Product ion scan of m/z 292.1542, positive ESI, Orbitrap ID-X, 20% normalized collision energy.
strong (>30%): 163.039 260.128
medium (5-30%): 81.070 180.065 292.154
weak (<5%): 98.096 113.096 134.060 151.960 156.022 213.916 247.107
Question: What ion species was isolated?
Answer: [M+H]+
Question: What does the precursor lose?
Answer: CH4O (methanol) to 260.128
Question: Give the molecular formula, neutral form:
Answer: C16H21NO4
Question: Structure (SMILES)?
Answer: COC1CCCCC1NC(=O)c1cccc(CC(=O)O)c1
